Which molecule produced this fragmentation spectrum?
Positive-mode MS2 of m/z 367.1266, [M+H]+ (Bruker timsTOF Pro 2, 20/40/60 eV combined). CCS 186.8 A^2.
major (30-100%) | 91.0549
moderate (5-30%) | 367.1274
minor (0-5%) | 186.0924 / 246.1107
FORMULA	C18H17F3N2O3
SMILES	O=C(c1ccc(OCc2ccccc2)nc1)N1CCC(O)(C(F)(F)F)C1
